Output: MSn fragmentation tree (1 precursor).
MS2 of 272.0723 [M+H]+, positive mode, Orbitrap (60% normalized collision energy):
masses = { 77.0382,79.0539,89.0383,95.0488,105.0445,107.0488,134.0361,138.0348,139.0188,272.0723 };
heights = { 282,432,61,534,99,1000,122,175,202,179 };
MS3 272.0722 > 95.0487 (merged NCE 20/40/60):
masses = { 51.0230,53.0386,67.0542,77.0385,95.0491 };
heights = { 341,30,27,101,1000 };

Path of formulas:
C15H11FNO3+ -(C9H4FNO2)-> C6H7O+
Based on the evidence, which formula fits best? C15H10FNO3. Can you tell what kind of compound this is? Organoheterocyclic compounds > Azoles > Oxazoles. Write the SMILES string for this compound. C=Cc1cc(O)cc2nc(-c3ccc(O)c(F)c3)oc12. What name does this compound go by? Prinaberel.
